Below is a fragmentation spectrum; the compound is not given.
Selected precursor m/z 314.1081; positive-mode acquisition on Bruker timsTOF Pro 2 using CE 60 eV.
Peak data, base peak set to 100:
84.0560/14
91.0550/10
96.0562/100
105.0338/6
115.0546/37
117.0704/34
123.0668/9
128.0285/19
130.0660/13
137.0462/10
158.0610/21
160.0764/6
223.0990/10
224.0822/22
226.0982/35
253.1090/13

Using [M+H]+, the arithmetic 314.1081 - 1.0073 gives 313.1008 Da for M.
10 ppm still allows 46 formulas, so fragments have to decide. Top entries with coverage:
C7H17ClFN9S +2.6 ppm, 71%
C15H15N5OS +3.5 ppm, 83%
C17H13F2N3O -5.9 ppm, 71%
C12H13F2N5O3 +7.0 ppm, 74%
C17H16ClN3O +8.4 ppm, 77%
In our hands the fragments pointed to C15H15N5OS: +3.5 ppm, RDBE 11.
What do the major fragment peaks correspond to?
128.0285 C4H6N3S+, loss of C11H10N2O
96.0562 C4H6N3+, loss of C11H10N2OS
84.0560 C3H6N3+, loss of C12H10N2OS
Substructures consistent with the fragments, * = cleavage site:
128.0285 *SCc1ncnn1C
96.0562 *Cc1ncnn1C
84.0560 *c1ncnn1C
Output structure O=c1nc(SCc2ncnn2C)[nH]c(-c2ccccc2)c1C, formula C15H15N5OS.
